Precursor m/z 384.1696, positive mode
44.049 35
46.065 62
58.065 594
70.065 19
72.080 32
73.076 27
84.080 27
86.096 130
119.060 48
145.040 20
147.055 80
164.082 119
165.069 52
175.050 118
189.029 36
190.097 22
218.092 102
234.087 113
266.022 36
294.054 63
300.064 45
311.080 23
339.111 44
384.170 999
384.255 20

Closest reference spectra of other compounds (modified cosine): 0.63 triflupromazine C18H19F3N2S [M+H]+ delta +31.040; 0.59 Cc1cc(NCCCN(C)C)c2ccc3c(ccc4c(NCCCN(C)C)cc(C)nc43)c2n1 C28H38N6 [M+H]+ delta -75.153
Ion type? [M+H]+
Neutral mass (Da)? 383.1627
Based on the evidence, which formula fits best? C16H25N5O4S
What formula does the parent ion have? C16H26N5O4S+
Which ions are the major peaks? 294.054 C12H12N3O4S+; 175.050 C9H7N2O2+; 147.055 C8H7N2O+; 86.096 C5H12N+; 58.065 C3H8N+
Detected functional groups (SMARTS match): amide; tertiary amine; sulfonamide; furan; pyrazole
Identify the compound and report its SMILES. Cc1oc(-c2[nH]ncc2C(=O)N(C)C)cc1S(=O)(=O)NCCCN(C)C
Annotated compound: 5-(4-{[3-(DIMETHYLAMINO)PROPYL]SULFAMOYL}-5-METHYLFURAN-2-YL)-N,N-DIMETHYL-1H-PYRAZOLE-4-CARBOXAMIDE
Instrument: Orbitrap ID-X
Energy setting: merged NCE 20/45/60
